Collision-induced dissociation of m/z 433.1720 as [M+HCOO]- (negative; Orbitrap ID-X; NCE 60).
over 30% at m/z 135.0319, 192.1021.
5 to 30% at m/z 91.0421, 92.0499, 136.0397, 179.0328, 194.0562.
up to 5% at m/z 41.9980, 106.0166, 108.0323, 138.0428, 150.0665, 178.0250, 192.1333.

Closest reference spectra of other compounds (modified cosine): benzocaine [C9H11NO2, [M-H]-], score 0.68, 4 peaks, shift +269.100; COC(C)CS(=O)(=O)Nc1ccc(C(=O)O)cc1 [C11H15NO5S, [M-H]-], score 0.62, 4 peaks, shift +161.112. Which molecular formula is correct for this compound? C19H24N4O5. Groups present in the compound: ester, amide, methoxy, benzene ring, pyrazole. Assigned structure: CCCCOC(=O)c1ccc(NC(=O)CNC(=O)c2cn(C)nc2OC)cc1.
